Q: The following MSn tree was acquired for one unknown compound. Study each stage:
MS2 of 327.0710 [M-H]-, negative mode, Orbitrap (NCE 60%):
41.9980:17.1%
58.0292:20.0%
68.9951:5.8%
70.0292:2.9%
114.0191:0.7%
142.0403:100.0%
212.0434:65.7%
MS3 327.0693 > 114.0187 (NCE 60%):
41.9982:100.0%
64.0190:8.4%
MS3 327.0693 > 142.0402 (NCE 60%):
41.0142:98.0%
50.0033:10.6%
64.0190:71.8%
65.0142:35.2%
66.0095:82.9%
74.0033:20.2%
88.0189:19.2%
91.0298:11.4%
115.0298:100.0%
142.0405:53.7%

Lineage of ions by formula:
C13H10F3N4O3- -(C9H6F3N3)-> C4H4NO3-
C13H10F3N4O3- -(C5H6F3NO3)-> C8H4N3-
{"formula": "C13H11F3N4O3", "smiles": "NC(=O)CC(Nc1nc(C(F)(F)F)nc2ccccc12)C(=O)O"}
